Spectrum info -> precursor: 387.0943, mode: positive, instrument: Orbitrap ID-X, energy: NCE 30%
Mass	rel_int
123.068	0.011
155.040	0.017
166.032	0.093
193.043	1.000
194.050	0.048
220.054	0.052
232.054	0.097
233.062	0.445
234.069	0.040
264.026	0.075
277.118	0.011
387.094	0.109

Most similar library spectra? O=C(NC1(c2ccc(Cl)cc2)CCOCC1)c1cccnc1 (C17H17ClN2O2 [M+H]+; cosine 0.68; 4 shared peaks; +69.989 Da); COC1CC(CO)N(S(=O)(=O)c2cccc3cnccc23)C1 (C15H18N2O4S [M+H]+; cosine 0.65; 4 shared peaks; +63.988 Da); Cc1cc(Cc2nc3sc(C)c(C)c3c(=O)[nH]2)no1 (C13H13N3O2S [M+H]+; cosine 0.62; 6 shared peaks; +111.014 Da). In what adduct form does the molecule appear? [M+H]+. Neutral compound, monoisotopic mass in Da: 386.0871. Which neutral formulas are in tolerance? C18H18N4O2S2 (-0.2 ppm), C12H23ClF3O6P (-0.7 ppm), C23H12F2N2O2 (+0.9 ppm), C17H22O6S2 (+3.2 ppm); 95 CHNOPSFCl formulas within 5 ppm. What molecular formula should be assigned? C18H18N4O2S2. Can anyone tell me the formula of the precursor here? C18H19N4O2S2+. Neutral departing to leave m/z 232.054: C7H9NOS. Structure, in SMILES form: COc1ccc2c(c1)SCC(NNC1=Nc3ccc(OC)cc3SC1)=N2.
